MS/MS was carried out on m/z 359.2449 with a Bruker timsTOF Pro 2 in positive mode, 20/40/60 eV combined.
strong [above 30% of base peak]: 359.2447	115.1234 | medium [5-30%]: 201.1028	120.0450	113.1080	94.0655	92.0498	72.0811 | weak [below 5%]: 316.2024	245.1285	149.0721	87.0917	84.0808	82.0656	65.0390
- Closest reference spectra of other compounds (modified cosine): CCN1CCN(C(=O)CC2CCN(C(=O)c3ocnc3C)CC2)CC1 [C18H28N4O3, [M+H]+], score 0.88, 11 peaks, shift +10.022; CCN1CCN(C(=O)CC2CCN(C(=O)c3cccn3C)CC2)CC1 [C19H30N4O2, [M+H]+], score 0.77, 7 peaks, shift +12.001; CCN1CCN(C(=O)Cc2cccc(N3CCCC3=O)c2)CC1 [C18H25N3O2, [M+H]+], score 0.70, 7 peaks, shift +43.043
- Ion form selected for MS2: [M+H]+
- What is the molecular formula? C20H30N4O2
- Top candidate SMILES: CCN1CCN(C(=O)CC2CCN(C(=O)c3ccnc(C)c3)CC2)CC1
